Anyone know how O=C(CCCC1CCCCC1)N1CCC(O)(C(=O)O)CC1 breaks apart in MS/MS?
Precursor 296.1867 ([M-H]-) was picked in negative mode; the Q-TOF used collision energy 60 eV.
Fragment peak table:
mz,intensity,formula
69.035,37,C4H5O-
96.046,3,C5H6NO-
98.062,7,C5H8NO-
151.114,15,C10H15O-
168.140,100,C10H18NO-
234.188,2,C15H24NO-
CCS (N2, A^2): 181.8
